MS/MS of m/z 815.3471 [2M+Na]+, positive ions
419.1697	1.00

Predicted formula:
C21H24N4O4
Which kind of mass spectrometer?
Bruker timsTOF Pro 2
Energy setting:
40 eV
Collision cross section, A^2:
269.3
